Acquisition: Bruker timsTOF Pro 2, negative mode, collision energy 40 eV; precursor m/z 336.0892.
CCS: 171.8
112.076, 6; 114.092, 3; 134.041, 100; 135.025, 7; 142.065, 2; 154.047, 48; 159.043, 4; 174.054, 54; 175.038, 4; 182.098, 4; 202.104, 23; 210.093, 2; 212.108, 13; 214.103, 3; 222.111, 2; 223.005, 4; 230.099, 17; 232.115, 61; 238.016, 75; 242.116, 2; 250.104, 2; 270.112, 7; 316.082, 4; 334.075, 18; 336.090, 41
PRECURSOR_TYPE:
[M-H]-
Which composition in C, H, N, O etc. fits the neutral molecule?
C14H18F3NO3S
Structure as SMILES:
Cc1cc(S(=O)(=O)NC2CCC(CO)C2)ccc1C(F)(F)F
